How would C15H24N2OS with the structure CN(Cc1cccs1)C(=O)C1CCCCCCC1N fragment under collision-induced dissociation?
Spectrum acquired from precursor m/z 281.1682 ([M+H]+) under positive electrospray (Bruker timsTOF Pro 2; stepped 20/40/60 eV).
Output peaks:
'97.0113' '100' C5H5S+
'109.1018' '2' C8H13+
'128.0532' '15' C6H10NS+
'154.1232' '8' C9H16NO+
'281.1687' '23' C15H25N2OS+
